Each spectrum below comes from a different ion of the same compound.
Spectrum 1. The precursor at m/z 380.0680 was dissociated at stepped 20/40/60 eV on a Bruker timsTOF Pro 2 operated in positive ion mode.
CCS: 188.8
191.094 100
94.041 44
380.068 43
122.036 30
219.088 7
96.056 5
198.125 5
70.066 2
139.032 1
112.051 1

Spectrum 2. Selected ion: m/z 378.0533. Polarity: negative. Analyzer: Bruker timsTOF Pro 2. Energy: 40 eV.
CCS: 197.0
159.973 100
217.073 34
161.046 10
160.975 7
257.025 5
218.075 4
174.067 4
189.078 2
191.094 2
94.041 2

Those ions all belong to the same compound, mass 379.0607 from 380.0680 as [M+H]+; 379.0606 from 378.0533 as [M-H]-.
Q: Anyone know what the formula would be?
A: C16H15Cl2N5O2
Q: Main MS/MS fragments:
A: from the [M-H]- precursor, 257.025 C11H11Cl2N2O-; 217.073 C10H9N4O2-; 174.067 C9H8N3O-; 161.046 C7H5N4O-; 159.973 C6H4Cl2N-
Q: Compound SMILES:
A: Nc1nccnc1C(=O)N1CCCC1C(=O)Nc1cc(Cl)cc(Cl)c1
